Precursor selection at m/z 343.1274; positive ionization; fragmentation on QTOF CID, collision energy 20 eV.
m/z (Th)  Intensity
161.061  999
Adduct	[M+H]+
Neutral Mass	342.1191
Precursor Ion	C16H18F3N2O3+
Formula	C16H17F3N2O3
Smiles	C1(C(N)=O)CN(Cc2cc3cc(OC)ccc3o2)CC1C(F)(F)F
